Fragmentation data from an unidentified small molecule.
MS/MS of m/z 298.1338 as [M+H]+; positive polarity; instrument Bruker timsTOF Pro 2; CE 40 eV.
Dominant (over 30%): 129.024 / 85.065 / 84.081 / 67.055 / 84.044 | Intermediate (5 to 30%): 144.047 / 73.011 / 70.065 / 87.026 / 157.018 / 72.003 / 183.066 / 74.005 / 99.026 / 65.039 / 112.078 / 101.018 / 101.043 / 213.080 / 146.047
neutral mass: 297.1259
formula: C12H19N5O2S
rdbe: 6
groups: amide, thioether
smiles: n1(C2CCOCC2)nnnc1SC(C)C(=O)NCC=C
